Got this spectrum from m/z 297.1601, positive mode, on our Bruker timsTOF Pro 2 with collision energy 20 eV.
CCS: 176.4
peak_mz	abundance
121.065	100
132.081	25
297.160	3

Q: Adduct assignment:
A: [M+H]+
Q: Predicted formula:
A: C18H20N2O2
Q: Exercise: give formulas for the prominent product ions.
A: 132.081 C9H10N+; 121.065 C8H9O+
Q: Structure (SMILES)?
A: COc1ccc(CNC(=O)CN2CCc3ccccc32)cc1
Q: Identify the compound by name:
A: 2-(2,3-dihydro-1H-indol-1-yl)-N-[(4-methoxyphenyl)methyl]acetamide
